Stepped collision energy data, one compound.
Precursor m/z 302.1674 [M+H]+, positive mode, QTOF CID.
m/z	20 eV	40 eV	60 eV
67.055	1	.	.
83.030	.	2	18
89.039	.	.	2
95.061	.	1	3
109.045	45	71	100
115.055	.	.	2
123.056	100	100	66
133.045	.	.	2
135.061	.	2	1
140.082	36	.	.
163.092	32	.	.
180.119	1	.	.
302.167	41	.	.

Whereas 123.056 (C6H7N2O+) is the most intense fragment under gentle conditions, 109.045 (C7H6F+) prevails under harsh ones.
{"fragments": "163.092 C11H12F+, 140.082 C6H10N3O+, 123.056 C6H7N2O+, 109.045 C7H6F+", "formula": "C17H20FN3O", "smiles": "Cc1[nH]nc(C(=O)NCC2(c3ccc(F)cc3)CCC2)c1C"}
